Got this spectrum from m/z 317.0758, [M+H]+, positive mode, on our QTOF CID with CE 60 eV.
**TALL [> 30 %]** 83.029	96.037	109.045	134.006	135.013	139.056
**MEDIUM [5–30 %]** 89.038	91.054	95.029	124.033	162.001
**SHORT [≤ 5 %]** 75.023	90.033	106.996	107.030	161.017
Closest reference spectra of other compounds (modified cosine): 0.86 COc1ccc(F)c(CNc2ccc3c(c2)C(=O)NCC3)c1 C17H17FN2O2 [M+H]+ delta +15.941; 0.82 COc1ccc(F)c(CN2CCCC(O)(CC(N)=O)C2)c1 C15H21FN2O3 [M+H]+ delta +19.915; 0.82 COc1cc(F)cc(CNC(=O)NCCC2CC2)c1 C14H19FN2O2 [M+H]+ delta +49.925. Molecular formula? C16H13FN2O2S. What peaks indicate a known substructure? 109.045 = fluorobenzyl; 91.054 = benzyl/tropylium. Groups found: amide; methoxy; benzene ring; thiazole; aryl fluoride. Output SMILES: COc1cc(F)cc(CNC(=O)c2ccc3ncsc3c2)c1.
